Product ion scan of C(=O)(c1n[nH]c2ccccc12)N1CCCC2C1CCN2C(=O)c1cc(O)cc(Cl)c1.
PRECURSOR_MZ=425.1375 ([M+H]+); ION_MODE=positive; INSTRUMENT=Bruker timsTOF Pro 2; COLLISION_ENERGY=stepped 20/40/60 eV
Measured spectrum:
90.034	7	C6H4N+
99.000	3	C5H4Cl+
110.097	58	C7H12N+
117.045	7	C7H5N2+
126.995	10	C6H4ClO+
145.040	100	C8H5N2O+
154.990	27	C7H4ClO2+
254.129	11	C15H16N3O+
281.105	22	C14H18ClN2O2+
425.138	54	C22H22ClN4O3+
CCS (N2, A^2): 206.3
